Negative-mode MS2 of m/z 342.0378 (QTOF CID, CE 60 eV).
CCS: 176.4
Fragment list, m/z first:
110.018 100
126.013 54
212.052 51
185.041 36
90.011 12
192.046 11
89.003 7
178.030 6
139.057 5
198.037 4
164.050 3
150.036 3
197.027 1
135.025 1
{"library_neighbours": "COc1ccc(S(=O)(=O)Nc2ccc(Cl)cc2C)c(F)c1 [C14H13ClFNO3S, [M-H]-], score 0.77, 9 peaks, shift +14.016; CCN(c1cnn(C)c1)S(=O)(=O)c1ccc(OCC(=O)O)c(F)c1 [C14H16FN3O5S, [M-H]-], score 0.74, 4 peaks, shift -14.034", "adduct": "[M-H]-", "candidate_formulas": "C7H17Cl2F2N5O2S (+0.8 ppm), C15H15ClFNO3S (+1.6 ppm), C14H18NO3PS2 (-4.4 ppm), C9H17ClF3NO5S (-5.0 ppm), C10H9F4N3O6 (+6.8 ppm); 110 CHNOPSFCl formulas within 10 ppm", "formula": "C15H15ClFNO3S", "smiles": "CCOc1cc(S(=O)(=O)Nc2cccc(Cl)c2C)ccc1F"}
